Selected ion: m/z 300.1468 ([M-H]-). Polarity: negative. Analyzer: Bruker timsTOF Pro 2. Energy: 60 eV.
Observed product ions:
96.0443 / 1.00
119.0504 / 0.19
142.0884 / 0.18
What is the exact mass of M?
301.1539
What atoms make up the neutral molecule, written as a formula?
C15H19N5O2
Structure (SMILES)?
CCOC1CC(C(=O)NCc2ccc(-c3nnn[nH]3)cc2)C1
